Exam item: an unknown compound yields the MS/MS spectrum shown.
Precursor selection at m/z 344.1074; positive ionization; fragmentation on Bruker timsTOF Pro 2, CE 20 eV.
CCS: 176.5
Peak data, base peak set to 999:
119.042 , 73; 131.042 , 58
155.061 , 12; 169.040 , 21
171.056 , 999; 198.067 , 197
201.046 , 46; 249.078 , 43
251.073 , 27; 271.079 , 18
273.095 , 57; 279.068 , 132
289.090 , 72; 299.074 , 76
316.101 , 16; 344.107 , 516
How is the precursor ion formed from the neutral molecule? [M+H]+. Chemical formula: C15H11F2N7O. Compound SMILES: O=c1c2cnn(-c3ccccc3)c2nnn1Cc1nccn1C(F)F.
